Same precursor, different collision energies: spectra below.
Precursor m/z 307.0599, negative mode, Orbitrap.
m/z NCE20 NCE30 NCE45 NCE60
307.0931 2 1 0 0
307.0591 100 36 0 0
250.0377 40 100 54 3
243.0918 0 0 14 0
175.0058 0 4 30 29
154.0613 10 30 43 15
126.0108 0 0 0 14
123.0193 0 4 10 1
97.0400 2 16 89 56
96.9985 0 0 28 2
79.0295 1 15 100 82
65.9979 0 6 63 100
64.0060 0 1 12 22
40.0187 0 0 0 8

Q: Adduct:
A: [M-H]-
Q: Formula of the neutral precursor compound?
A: C13H13ClN4O3
Q: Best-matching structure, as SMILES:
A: c1cc(Cl)cc(NC(=O)Nc2cc(=O)n(C)c(=O)n2C)c1
